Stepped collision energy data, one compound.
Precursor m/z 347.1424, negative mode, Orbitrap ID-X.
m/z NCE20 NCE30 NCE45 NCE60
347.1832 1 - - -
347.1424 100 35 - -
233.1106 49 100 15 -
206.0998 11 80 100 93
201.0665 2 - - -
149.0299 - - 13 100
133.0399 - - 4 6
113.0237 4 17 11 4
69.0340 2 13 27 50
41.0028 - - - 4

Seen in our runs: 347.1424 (C18H23N2O3S-) tops the low-energy scan, 149.0299 (C8H7NS-) tops the high-energy scan.
Q: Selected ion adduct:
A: [M-H]-
Q: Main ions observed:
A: 233.1106 C13H17N2S-; 206.0998 C12H16NS-; 149.0299 C8H7NS-; 69.0340 C4H5O-
Q: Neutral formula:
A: C18H24N2O3S
Q: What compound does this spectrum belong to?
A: 5-[(6-tert-butyl-3-cyano-4,5,6,7-tetrahydro-1-benzothiophen-2-yl)amino]-5-oxopentanoic acid
Q: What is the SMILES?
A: CC(C)(C)C1CCc2c(sc(NC(=O)CCCC(=O)O)c2C#N)C1
